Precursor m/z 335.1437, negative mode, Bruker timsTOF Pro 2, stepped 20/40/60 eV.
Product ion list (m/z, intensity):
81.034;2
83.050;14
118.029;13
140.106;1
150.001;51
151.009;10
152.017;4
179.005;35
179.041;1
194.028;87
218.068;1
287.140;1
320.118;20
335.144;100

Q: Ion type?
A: [M-H]-
Q: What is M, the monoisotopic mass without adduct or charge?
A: 336.1508
Q: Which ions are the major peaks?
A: 320.118 C16H20N2O3S-, 194.028 C9H8NO2S-, 179.005 C8H5NO2S-, 150.001 C7H4NOS-, 83.050 C5H7O-
Q: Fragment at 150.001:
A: C7H4NOS-
Q: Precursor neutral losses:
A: CH3 (a methyl radical) to 320.118
Q: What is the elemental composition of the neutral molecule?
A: C17H24N2O3S
Q: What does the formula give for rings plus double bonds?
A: 7
Q: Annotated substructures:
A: urea; benzene ring; morpholine
Q: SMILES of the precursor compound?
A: CS(=O)c1ccc(CNC(=O)N2CCOC3(CCCC3)C2)cc1
